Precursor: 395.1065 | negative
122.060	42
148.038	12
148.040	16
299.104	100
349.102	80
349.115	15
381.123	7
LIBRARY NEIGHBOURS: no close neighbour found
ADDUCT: [M+HCOO]-
NEUTRAL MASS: 350.1078
FORMULA: C17H16F2N2O4
PRECURSOR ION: C18H17F2N2O6-
FRAGMENTS: 349.102 C17H15F2N2O4-, 299.104 C16H15N2O4-, 148.040 C8H6NO2-, 122.060 C7H8NO-
SMILES: O(c1ccccc1CNC(=O)NCc1ccc2c(c1)OCO2)C(F)F
NAME: 3-[(1,3-dioxaindan-5-yl)methyl]-1-{[2-(difluoromethoxy)phenyl]methyl}urea
INSTRUMENT: Bruker timsTOF Pro 2
COLLISION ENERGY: 20 eV
CCS: 187.1
